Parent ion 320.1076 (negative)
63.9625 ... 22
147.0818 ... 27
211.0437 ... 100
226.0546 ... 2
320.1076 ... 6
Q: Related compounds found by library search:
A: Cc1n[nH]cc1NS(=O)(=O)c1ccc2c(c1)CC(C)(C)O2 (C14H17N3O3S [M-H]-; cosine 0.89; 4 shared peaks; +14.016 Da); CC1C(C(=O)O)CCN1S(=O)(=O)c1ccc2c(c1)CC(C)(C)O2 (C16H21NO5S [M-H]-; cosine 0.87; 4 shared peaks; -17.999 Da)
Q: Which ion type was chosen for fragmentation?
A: [M-H]-
Q: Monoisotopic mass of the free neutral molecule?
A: 321.1147
Q: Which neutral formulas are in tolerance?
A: C15H19N3O3S (+0.5 ppm), C14H21ClFNO4 (+1.8 ppm), C12H23ClF3NOS (+2.4 ppm), C18H15F4N (+2.5 ppm), C9H22Cl2FN5O2 (+4.4 ppm); 27 CHNOPSFCl formulas within 5 ppm
Q: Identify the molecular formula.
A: C15H19N3O3S
Q: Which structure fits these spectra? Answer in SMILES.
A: c1(S(=O)(=O)Nc2c(C)n[nH]c2C)ccc2c(c1)CC(C)(C)O2
Q: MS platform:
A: Orbitrap ID-X
Q: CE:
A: NCE 45
